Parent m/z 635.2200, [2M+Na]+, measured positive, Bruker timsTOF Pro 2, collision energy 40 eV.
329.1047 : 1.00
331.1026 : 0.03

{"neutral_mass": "306.1150", "formula": "C14H18N4O2S", "precursor_ion": "C28H36N8NaO4S2+"}
